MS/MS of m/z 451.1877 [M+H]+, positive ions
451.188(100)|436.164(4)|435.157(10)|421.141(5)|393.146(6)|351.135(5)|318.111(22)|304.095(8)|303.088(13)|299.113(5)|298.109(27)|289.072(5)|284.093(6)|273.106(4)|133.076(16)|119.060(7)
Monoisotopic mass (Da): 450.1804
What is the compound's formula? C26H22N6O2
Which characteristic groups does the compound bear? methoxy; benzene ring; imidazole
Structure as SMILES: COc1cc(OC)cc(-n2c(N)c(-c3nc4ccccc4n3C)c3nc4ccccc4nc32)c1
Instrument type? Orbitrap ID-X
Energy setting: merged NCE 20/60
